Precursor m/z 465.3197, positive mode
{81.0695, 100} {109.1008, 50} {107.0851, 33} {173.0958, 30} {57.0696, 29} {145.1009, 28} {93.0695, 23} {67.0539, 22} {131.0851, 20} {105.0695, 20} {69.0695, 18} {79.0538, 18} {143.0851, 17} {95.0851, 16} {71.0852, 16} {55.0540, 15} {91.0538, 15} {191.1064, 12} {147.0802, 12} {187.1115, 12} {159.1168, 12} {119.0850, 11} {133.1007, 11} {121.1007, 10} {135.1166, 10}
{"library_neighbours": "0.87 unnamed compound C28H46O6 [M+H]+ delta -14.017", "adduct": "[M+H]+", "neutral_mass": "464.3138", "candidate_formulas": "C26H39F3N4 (-0.6 ppm), C25H46F2O3S (-2.5 ppm), C27H44O6 (-2.9 ppm), C28H48OS2 (-4.8 ppm); 25 CHNOPSFCl formulas within 5 ppm", "formula": "C27H44O6", "fragments": "173.0958 C12H13O+; 145.1009 C11H13+; 109.1008 C8H13+; 107.0851 C8H11+; 93.0695 C7H9+; 81.0695 C6H9+; 67.0539 C5H7+; 57.0696 C4H9+", "class": "Lipids and lipid-like molecules > Steroids and steroid derivatives", "np_class": "Terpenoids / Steroids", "smiles": "CC(C)CCC(O)C(C)(O)C1CCC2(O)C3=CC(=O)C4CC(O)C(O)CC4(C)C3CCC12C", "name": "Ponasterone A", "instrument": "Orbitrap ID-X", "collision_energy": "NCE 60%"}
